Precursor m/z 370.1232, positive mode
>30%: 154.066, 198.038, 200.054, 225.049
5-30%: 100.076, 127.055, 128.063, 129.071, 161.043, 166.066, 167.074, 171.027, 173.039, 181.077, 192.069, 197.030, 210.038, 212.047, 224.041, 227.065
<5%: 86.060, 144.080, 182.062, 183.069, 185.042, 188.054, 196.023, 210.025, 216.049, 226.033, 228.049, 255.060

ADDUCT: [M+H]+
CANDIDATE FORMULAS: C19H19N3O3S (+3.3 ppm), C14H17F2N7OS (-6.5 ppm), C11H18F3N7O2S (-9.6 ppm); 103 CHNOPSFCl formulas within 10 ppm
FORMULA: C19H19N3O3S
PRECURSOR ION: C19H20N3O3S+
FRAGMENTS: 255.060 C14H11N2OS+; 227.065 C13H11N2S+; 226.033 C13H8NOS+; 225.049 C13H9N2S+; 210.038 C13H8NS+; 196.023 C12H6NS+; 100.076 C5H10NO+; 86.060 C4H8NO+
DIAGNOSTIC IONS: 100.076 = methylene-morpholinium
GROUPS: amide, benzene ring, morpholine, thiophene, pyrimidine
SMILES: Cc1ccc(-c2csc3ncnc(OCC(=O)N4CCOCC4)c23)cc1
INSTRUMENT: Bruker timsTOF Pro 2
COLLISION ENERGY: 60 eV
CCS: 269.9
